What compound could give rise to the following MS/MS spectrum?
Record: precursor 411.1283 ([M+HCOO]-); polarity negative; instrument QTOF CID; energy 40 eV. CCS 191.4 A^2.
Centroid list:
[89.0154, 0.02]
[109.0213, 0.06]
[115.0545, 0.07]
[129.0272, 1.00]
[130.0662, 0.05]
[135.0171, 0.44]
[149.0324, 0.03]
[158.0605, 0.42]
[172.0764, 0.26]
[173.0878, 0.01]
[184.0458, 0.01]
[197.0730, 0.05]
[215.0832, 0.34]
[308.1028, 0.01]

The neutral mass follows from [M+HCOO]- as 411.1283 - 44.9982 = 366.1301 Da.
Of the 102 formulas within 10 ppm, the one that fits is C17H17F3N4O2 (-0.7 ppm, RDBE 10).
So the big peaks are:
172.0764 C11H10NO-, loss of C7H8F3N3O3
158.0605 C10H8NO-, loss of C8H10F3N3O3
135.0171 C4H2F3N2-, loss of C14H16N2O4
130.0662 C9H8N-, loss of C9H10F3N3O4
129.0272 C5H3F2N2-, loss of C13H15FN2O4
115.0545 C9H7-, loss of C9H11F3N4O4
109.0213 C5H2FN2-, loss of C13H16F2N2O4
Structural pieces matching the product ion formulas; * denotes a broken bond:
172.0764 *CC(=O)N1Cc2ccccc2CC1*
135.0171 *n1ccc(C(F)(F)F)n1
130.0662 *C1Cc2ccccc2CN1*
Hit: (3S)-N-methyl-2-{2-[3-(trifluoromethyl)-1H-pyrazol-1-yl]acetyl}-1,2,3,4-tetrahydroisoquinoline-3-carboxamide, C17H17F3N4O2, c1cccc2c1CN(C(=O)Cn1ccc(C(F)(F)F)n1)C(C(=O)NC)C2
